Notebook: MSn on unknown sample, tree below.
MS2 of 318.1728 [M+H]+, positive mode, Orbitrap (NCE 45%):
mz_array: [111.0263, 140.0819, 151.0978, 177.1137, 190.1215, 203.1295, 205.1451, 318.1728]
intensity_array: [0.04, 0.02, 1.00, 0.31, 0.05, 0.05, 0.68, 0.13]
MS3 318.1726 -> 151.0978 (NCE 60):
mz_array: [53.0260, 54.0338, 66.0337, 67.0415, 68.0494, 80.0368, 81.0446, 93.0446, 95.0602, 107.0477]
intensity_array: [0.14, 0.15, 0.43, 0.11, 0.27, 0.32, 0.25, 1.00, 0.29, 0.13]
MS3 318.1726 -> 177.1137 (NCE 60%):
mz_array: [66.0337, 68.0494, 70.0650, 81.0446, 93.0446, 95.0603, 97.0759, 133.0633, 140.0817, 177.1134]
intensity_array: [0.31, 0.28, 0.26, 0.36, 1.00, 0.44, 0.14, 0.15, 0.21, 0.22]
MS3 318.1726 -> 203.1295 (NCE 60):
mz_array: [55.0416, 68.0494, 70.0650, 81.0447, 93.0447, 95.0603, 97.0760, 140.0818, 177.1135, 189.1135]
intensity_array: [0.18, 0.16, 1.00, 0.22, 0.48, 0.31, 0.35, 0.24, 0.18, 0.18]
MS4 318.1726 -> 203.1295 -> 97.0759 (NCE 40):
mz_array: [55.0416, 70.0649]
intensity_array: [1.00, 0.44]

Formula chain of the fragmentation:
C16H21FN5O+ -(C9H10FNO)-> C7H11N4+
C16H21FN5O+ -(C7H8FNO)-> C9H13N4+
C16H21FN5O+ -(C5H6FNO)-> C11H15N4+
Formula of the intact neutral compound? C16H20FN5O
Best-matching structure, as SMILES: CN(C)c1ccnc(N2CCC(COc3ccc(F)cn3)C2)n1
